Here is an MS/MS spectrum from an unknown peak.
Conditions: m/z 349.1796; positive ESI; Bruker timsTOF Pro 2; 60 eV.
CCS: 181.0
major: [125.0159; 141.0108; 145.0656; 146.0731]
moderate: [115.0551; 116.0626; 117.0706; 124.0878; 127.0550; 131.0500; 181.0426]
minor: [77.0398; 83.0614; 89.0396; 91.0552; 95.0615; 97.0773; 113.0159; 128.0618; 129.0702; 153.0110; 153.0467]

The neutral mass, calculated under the [M+H]+ assumption, is 349.1796 - 1.0073 = 348.1723 Da.
Accurate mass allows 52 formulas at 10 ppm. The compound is C18H25ClN4O (+1.8 ppm, 8 rings plus double bonds).
Explained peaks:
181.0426 C10H10ClO+, loss of C8H16N4
145.0656 C10H9O+, loss of C8H17ClN4
141.0108 C7H6ClO+, loss of C11H20N4
131.0500 C9H7O+, loss of C9H19ClN4
127.0550 C10H7+, loss of C8H19ClN4O
125.0159 C7H6Cl+, loss of C11H20N4O; chlorobenzyl
124.0878 C6H10N3+, loss of C12H16ClNO
117.0706 C9H9+, loss of C9H17ClN4O
115.0551 C9H7+, loss of C9H19ClN4O
Matched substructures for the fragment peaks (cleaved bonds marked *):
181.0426 *C1CCCOc2cc(Cl)ccc21
145.0656 *c1ccc2c(c1)OCCCC2*
141.0108 *COc1cc(Cl)ccc1*
The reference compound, CN(C)C(CNC1CCCOc2cc(Cl)ccc21)c1cnn(C)c1, has the formula C18H25ClN4O.
